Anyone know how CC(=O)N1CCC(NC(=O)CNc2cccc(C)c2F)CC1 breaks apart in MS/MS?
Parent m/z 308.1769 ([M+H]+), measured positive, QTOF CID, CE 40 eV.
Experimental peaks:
mz,intensity
138.072,100
126.092,11
84.082,10
91.055,7
118.066,3
143.118,3
117.058,3
CCS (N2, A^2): 169.0
